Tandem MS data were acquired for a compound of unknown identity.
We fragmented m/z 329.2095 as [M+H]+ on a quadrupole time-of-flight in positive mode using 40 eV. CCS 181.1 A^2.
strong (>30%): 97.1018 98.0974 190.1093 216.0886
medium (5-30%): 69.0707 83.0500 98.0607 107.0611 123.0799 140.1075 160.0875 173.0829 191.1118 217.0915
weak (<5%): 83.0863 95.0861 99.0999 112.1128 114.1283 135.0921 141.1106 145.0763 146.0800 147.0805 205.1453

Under [M+H]+, neutral M equals 329.2095 - 1.0073 = 328.2022 Da.
24 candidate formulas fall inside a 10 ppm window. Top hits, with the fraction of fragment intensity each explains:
C17H24N6O +3.2 ppm, 93%
C17H32N2S2 +4.7 ppm, 58%
C16H28N2O5 +7.3 ppm, 87%
Chosen: C17H24N6O. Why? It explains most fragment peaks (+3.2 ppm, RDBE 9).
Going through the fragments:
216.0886 C10H10N5O+, loss of C7H15N
190.1093 C9H12N5+, loss of C8H13NO
140.1075 C8H14NO+, loss of C9H11N5
98.0974 C6H12N+, loss of C11H13N5O
97.1018 C7H13+, loss of C10H12N6O
Interpreted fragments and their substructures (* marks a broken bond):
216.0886 *C(=O)Nc1ccnn1-c1nc(C)cc(C)n1
190.1093 *Nc1ccnn1-c1nc(C)cc(C)n1
140.1075 *C(=O)N1CC(C)CC1(C)C
97.1018 *CC(C)CC(*)(C)C
The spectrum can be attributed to N-[1-(4,6-dimethylpyrimidin-2-yl)-1H-pyrazol-5-yl]-2,2,4-trimethylpyrrolidine-1-carboxamide, C17H24N6O, Cc1cc(C)nc(-n2nccc2NC(=O)N2CC(C)CC2(C)C)n1.
